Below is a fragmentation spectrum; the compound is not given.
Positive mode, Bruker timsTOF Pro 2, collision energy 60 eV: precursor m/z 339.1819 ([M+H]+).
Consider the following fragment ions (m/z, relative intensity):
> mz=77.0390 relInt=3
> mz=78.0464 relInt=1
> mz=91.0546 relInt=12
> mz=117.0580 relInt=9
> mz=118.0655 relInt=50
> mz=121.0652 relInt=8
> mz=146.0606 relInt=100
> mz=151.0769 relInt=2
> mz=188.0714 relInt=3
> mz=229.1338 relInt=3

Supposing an [M+H]+ ion, M works out to 339.1819 - 1.0073 = 338.1746 Da.
formula_candidates=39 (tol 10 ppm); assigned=C19H22N4O2; error=+1.0 ppm; rdbe=11
Fragment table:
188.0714 C11H10NO2+, loss of C8H13N3
146.0606 C9H8NO+, loss of C10H15N3O
118.0655 C8H8N+, loss of C11H15N3O2
117.0580 C8H7N+, loss of C11H16N3O2
91.0546 C7H7+, loss of C12H16N4O2; benzyl/tropylium
Parts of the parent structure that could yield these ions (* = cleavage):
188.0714 *C(=O)c1ccc2c(c1)CCN2C(C)=O
118.0655 *c1ccc2c(c1)CCN2*
117.0580 *c1ccc2c(c1)CCN2*
Structure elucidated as CC(=O)N1CCc2cc(C(=O)N3CCCC3Cn3cccn3)ccc21; its formula is C19H22N4O2.
